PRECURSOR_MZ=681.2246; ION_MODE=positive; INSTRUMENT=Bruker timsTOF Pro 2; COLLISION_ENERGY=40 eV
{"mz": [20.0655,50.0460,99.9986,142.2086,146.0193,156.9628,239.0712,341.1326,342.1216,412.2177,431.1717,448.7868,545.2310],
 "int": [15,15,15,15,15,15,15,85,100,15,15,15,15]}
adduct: [2M+H]+
formula: C18H17ClN4O
